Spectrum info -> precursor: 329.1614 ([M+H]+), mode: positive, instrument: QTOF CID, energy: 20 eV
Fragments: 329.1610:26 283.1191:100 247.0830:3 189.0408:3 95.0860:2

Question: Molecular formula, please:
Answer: C17H20N4O3
Question: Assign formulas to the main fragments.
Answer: 283.1191 C15H15N4O2+, 247.0830 C11H11N4O3+, 189.0408 C8H5N4O2+
Question: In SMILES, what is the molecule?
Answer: CCOC(=O)c1cnn2c(C(=O)N3CCC4(CCC4)C3)ccnc12
